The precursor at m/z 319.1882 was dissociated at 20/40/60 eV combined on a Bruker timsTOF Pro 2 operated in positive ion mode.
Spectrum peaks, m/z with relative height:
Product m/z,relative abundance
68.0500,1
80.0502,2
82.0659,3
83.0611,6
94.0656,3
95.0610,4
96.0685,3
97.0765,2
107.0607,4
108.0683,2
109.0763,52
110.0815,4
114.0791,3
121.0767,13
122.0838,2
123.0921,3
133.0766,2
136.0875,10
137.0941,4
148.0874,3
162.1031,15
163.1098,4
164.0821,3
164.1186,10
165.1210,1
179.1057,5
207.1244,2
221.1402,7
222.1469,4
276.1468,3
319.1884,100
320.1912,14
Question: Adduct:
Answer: [M+H]+
Question: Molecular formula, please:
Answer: C15H22N6O2
Question: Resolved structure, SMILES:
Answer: CN1CC(NC(=O)COc2cnn(C)c2)C(c2cncn2C)C1
